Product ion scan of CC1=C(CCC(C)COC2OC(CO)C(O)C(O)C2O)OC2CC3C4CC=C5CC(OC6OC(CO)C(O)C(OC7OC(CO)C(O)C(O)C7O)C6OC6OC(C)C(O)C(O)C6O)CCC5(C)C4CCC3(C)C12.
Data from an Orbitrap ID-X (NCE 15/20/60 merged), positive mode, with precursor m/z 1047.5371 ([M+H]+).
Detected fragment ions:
m=85.028 h=36 | m=129.054 h=42 | m=147.065 h=30 | m=253.195 h=26 | m=271.206 h=40 | m=309.118 h=23 | m=397.310 h=30 | m=415.321 h=100
